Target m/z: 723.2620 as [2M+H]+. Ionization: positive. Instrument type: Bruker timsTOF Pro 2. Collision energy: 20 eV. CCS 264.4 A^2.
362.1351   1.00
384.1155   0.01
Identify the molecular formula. C17H19N3O6.
